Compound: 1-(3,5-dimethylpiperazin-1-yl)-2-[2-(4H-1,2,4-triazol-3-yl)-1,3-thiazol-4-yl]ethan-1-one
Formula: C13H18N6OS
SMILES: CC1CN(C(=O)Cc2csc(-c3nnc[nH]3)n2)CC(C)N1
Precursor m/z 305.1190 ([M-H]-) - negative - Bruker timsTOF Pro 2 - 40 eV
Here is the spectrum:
**big peaks (30-100%)** 93.0207, 164.0164 [C8H6NOS-], 191.0034 [C7H3N4OS-], 305.1185 [C13H17N6OS-]
**small peaks (0-5%)** 96.9754, 178.0213, 211.0915, 220.0301 [C8H6N5OS-]
